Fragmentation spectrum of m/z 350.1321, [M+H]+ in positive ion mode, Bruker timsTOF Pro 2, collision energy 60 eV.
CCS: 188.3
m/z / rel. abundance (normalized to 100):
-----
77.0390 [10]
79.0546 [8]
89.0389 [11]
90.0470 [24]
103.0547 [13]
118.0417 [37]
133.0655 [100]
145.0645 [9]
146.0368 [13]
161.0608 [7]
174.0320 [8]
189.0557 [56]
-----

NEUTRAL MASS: 349.1238
PRECURSOR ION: C17H18F2N3O3+
FRAGMENTS: 189.0557 C11H9O3+, 103.0547 C8H7+, 77.0390 C6H5+
DIAGNOSTIC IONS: 77.0390 = phenyl
FORMULA: C17H17F2N3O3
RDBE: 10
GROUPS: amide, methoxy, benzene ring, furan, pyrazole
SMILES: COc1ccc2oc(C(=O)Nc3c(C)nn(C(F)F)c3C)c(C)c2c1
